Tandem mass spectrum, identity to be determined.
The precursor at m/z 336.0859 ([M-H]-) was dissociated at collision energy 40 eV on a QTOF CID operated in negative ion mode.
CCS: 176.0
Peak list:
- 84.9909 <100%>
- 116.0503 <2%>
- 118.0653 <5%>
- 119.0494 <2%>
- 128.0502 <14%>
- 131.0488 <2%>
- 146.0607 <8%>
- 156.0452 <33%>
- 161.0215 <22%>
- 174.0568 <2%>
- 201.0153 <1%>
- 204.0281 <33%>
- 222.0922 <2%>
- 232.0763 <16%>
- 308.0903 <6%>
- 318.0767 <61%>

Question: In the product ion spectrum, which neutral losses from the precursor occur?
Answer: H2O (water) to 318.0767
Question: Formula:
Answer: C17H14F3NO3
Question: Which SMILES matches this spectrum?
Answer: O=C(NC1c2ccccc2CC1O)c1ccc(OC(F)(F)F)cc1
